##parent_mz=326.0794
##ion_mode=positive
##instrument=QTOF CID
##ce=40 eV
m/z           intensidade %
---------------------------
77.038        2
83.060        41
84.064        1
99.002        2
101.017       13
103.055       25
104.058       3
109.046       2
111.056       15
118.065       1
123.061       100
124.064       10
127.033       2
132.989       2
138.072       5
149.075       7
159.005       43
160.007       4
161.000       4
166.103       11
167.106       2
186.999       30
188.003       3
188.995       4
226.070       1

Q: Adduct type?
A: [M+H]+
Q: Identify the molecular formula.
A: C14H16FN3OS2
Q: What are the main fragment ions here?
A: 186.999 C6H7N2OS2+, 159.005 C5H7N2S2+, 123.061 C8H8F+
Q: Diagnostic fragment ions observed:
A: 109.046 = fluorobenzyl; 77.038 = phenyl
Q: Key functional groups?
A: amide, thioether, benzene ring, aryl fluoride
Q: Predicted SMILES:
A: Cc1nnc(SC(C)C(=O)NCCc2ccc(F)cc2)s1
